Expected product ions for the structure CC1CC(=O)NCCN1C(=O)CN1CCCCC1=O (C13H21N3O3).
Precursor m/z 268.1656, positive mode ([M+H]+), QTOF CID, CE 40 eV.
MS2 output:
84.081 100% (C5H10N+)
112.076 90% (C6H10NO+)
140.069 8% (C7H10NO2+)
192.049 5%
198.057 3%
Collision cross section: 155.3
